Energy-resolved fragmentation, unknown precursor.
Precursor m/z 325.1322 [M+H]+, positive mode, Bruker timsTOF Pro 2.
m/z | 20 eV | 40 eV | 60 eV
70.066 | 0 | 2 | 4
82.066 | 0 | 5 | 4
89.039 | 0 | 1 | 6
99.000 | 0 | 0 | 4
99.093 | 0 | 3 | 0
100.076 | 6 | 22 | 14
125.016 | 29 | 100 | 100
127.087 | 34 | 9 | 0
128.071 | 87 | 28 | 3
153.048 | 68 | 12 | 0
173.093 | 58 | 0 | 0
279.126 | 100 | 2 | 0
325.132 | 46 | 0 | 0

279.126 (C15H20ClN2O+) dominates at low energy and 125.016 (C7H6Cl+) at high energy.
FRAGMENTS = 279.126 C15H20ClN2O+; 173.093 C7H13N2O3+; 153.048 C9H10Cl+; 128.071 C6H10NO2+; 127.087 C6H11N2O+; 125.016 C7H6Cl+; 100.076 C5H10NO+
FORMULA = C16H21ClN2O3
SMILES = CCC(NC(=O)CN1CCCC1C(=O)O)c1ccc(Cl)cc1
